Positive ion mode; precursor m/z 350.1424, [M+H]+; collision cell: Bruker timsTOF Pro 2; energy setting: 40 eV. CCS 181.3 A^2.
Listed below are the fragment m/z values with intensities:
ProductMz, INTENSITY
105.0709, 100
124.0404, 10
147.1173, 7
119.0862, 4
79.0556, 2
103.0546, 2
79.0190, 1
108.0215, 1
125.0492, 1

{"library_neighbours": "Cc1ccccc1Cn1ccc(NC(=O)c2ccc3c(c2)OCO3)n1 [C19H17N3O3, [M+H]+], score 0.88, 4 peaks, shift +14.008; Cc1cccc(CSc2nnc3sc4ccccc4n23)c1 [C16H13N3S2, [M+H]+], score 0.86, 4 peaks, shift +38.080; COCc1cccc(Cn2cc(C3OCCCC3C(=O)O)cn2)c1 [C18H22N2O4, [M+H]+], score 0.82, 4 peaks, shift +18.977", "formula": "C18H23NO4S", "fragments": "147.1173 C11H15+; 124.0404 C6H6NO2+; 105.0709 C8H9+", "smiles": "Cc1ccccc1C(NC(=O)c1ccc(CS(C)(=O)=O)o1)C(C)C"}
